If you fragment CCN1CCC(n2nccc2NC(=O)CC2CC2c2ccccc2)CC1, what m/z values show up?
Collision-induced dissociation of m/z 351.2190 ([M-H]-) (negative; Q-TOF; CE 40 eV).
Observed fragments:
BEGIN PEAKS
(351.2199) 59
(309.2087) 14
(240.1140) 58
(217.1453) 5
(198.1035) 74
(157.0663) 88
(131.0867) 12
(129.0703) 17
(108.0203) 32
(82.0415) 100
(81.0337) 21
END PEAKS
CCS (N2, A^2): 196.0
